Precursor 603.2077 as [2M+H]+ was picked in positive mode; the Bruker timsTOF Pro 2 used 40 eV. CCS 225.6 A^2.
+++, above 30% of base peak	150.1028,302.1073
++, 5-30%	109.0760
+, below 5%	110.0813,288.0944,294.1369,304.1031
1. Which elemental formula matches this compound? C14H15N5OS
2. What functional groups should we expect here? tertiary amine, thiophene, imidazole
3. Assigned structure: Cn1cnc2c1CCN(Cc1nc(-c3cccs3)no1)C2
